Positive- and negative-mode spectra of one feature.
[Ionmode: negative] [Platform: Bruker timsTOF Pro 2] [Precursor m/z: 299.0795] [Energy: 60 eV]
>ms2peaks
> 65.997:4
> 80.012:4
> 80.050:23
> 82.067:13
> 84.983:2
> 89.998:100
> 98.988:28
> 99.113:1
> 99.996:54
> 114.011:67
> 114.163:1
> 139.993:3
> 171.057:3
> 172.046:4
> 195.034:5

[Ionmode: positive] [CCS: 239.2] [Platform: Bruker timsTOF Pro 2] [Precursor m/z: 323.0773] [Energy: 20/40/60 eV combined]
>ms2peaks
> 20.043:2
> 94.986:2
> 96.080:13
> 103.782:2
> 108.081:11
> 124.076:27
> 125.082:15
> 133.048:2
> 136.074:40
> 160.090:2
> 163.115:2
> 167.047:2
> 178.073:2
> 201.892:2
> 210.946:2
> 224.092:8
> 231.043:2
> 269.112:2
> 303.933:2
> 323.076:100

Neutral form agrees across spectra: 300.0868 from 299.0795 as [M-H]-; 300.0881 from 323.0773 as [M+Na]+.
formula: C13H17ClN2O4
fragments: from the [M-H]- precursor, 114.011 C5H5ClN-; 99.996 C4H3ClN-; 98.988 C4H2ClN-; 89.998 C5NO-; 80.050 C5H6N-
name: 1-(4-chloro-1-methyl-1H-pyrrole-2-carbonyl)-2-(methoxymethyl)pyrrolidine-2-carboxylic acid
smiles: C1(COC)(C(=O)O)CCCN1C(=O)c1cc(Cl)cn1C
